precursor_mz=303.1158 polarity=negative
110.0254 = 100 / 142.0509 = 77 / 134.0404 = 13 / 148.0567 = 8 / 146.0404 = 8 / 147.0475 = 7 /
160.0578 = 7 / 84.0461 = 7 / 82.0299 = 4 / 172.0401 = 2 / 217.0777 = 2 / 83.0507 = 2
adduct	[M-H]-
formula	C16H17FN2O3
precursor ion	C16H16FN2O3-
smiles	c1cc(F)cc2c(CCNC(=O)C3CC3C(=O)OC)c[nH]c12
instrument	Bruker timsTOF Pro 2
collision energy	40 eV
ccs	171.6
